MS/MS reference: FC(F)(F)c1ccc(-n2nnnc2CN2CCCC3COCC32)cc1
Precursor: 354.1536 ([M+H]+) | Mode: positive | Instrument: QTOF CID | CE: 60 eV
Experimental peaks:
[70.0662, 0.06]
[79.0553, 0.05]
[81.0708, 0.04]
[82.0660, 0.09]
[83.0500, 0.06]
[84.0817, 0.11]
[86.0610, 0.04]
[94.0657, 0.06]
[96.0815, 0.13]
[97.0890, 0.05]
[108.0815, 0.04]
[110.0969, 0.17]
[111.1046, 0.11]
[112.1125, 0.08]
[122.0972, 0.06]
[140.1077, 1.00]
CCS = 184.0
